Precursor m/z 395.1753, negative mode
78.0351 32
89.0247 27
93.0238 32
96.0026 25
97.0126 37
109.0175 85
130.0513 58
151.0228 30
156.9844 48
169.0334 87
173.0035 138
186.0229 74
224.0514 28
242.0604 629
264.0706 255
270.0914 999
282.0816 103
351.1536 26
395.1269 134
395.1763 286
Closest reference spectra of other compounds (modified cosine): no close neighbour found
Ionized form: [M-H]-
What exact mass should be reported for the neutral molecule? 396.1831
Candidate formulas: C12H29N8O3PS (+1.2 ppm), C18H28N4O4S (-1.4 ppm), C18H33FO4S2 (+5.4 ppm); 95 CHNOPSFCl formulas within 10 ppm
Chemical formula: C18H28N4O4S
What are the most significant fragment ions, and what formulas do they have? 270.0914 C11H16N3O3S-; 242.0604 C9H12N3O3S-; 186.0229 C7H8NO3S-; 173.0035 C5H5N2O3S-; 78.0351 C5H4N-
SMILES: C1CN(C(=O)NC2CCCCC2)CCN1S(=O)(=O)c1cnccc1OCC
Which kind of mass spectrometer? Bruker timsTOF Pro 2
Energy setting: stepped 20/40/60 eV
CCS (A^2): 190.2
